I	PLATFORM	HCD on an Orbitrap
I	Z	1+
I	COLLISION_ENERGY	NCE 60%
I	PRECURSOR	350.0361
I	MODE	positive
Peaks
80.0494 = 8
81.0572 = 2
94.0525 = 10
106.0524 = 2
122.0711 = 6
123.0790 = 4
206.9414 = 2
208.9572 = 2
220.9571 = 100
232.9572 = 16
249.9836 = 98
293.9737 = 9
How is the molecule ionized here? [M+H]+. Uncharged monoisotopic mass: 349.0287. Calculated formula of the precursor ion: C11H17IN3O2+. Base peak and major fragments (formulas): 293.9737 C7H9IN3O2+, 249.9836 C6H9IN3+, 232.9572 C6H6IN2+, 220.9571 C5H6IN2+, 123.0790 C6H9N3+, 122.0711 C6H8N3+, 94.0525 C5H6N2+, 80.0494 C5H6N+. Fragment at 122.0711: C6H8N3+. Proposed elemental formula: C11H16IN3O2. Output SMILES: CC(C)(C)OC(=O)N1CCc2nc(I)[nH]c2C1.
